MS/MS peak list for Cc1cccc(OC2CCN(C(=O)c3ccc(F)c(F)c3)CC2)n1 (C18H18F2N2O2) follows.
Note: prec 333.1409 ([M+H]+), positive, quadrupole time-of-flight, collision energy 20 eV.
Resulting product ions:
faint at m/z 170.0421 [C8H6F2NO+].
moderate at m/z 110.0609; 141.0156 [C7H3F2O+]; 333.1408 [C18H19F2N2O2+]; 250.0676.
intense at m/z 224.0889 [C12H12F2NO+].
